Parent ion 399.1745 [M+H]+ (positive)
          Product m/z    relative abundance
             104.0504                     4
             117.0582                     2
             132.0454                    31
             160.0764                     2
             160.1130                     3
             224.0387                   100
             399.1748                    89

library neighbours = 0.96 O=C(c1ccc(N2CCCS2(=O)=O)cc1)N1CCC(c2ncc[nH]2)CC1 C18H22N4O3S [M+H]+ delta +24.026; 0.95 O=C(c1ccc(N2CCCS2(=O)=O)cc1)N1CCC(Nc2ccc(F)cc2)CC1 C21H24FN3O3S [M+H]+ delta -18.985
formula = C22H26N2O3S
precursor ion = C22H27N2O3S+
rdbe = 11
smiles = CC(C)(C)C1CN(C(=O)c2ccc(N3CCCS3(=O)=O)cc2)c2ccccc21
name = 2-[4-(3-tert-butyl-2,3-dihydro-1H-indole-1-carbonyl)phenyl]-1lambda6,2-thiazolidine-1,1-dione
instrument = Bruker timsTOF Pro 2
collision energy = stepped 20/40/60 eV
ccs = 199.2
